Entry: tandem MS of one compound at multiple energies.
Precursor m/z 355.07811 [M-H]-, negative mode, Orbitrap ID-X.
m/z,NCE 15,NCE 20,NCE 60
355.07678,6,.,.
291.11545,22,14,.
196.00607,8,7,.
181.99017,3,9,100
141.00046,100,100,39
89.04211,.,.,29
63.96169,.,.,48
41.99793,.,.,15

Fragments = 291.11545 C15H19N2O2S-; 141.00046 C6H5O2S-; 41.99793 CNO-
Formula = C15H20N2O4S2
Smiles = CC(C)(C)SCCNC(=O)CN1C(=O)c2ccccc2S1(=O)=O
